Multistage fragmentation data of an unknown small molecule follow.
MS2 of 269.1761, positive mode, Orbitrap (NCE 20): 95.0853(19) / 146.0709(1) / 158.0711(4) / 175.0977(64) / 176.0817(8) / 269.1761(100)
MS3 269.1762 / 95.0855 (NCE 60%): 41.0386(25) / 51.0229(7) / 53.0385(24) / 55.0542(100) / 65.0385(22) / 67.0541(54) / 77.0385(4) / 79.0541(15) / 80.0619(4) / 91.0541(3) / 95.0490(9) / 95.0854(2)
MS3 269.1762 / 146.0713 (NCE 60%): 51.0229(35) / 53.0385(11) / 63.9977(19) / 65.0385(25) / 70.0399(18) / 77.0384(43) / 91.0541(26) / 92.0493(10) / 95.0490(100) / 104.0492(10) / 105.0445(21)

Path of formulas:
C16H21N4+, minus C9H10N4 gives C7H11+
C16H21N4+, minus C8H13N gives C8H8N3+
Question: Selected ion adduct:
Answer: [M+H]+
Question: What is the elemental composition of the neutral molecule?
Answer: C16H20N4
Question: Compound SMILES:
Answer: c1ccc(-n2cnc(CNC3CC4CCC3C4)n2)cc1
